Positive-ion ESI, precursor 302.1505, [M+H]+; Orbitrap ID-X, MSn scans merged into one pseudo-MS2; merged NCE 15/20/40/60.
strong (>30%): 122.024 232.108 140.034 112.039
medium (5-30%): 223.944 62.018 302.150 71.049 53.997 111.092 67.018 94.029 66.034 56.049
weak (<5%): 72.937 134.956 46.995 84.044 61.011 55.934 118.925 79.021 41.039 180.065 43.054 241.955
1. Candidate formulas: C13H20FN3O4 (-1.9 ppm), C16H19N3O3 (+1.9 ppm), C13H26ClF2NS (-3.4 ppm), C13H23ClF3NO (+4.0 ppm); 15 CHNOPSFCl formulas within 5 ppm
2. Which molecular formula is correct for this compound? C16H19N3O3
3. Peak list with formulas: 232.108 C12H14N3O2+; 122.024 C6H4NO2+; 111.092 C6H11N2+; 94.029 C5H4NO+; 71.049 C4H7O+; 67.018 C4H3O+; 66.034 C4H4N+; 53.997 C2NO+
4. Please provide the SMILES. N#CC1CCN(C(=O)c2cccnc2OC2CCOC2)CC1
